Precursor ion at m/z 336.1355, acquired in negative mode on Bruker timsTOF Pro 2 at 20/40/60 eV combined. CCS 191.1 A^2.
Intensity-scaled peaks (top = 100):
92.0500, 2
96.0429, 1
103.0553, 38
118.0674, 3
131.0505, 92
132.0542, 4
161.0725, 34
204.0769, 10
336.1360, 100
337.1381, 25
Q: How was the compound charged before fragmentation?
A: [M-H]-
Q: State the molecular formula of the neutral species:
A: C19H19N3O3
Q: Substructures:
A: amide, urea, benzene ring, furan
Q: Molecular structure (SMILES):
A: Cc1c(C(=O)NC(C)c2ccc(NC(N)=O)cc2)oc2ccccc12
